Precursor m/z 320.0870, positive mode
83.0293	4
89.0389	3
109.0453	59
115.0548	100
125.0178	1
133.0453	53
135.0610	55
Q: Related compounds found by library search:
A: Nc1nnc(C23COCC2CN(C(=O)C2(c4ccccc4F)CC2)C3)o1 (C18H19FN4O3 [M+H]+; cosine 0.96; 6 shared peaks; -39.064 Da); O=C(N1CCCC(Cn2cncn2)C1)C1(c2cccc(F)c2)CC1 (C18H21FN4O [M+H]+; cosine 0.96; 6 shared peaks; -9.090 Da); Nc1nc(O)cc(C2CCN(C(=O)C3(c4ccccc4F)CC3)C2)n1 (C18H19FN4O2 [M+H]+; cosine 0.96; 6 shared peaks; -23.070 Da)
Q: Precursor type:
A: [M+H]+
Q: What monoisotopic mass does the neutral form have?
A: 319.0791
Q: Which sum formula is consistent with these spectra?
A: C15H14FN3O2S
Q: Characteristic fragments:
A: 109.0453 = fluorobenzyl
Q: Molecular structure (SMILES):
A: NC(=O)Cc1csc(NC(=O)C2(c3ccc(F)cc3)CC2)n1
Q: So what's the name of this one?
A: N-[4-(carbamoylmethyl)-1,3-thiazol-2-yl]-1-(4-fluorophenyl)cyclopropane-1-carboxamide
Q: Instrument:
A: Bruker timsTOF Pro 2
Q: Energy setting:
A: 60 eV
Q: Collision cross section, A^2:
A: 173.0
